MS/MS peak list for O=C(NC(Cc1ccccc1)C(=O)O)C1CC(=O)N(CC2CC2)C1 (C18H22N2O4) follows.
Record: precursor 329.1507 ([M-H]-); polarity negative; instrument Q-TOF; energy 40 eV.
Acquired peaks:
big peaks (over 30%):
98.024, 202.086, 164.071, 91.055, 147.045
mid-size peaks (5 to 30%):
110.023, 181.098, 103.055, 188.106, 138.094, 152.072, 214.088
CCS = 182.1
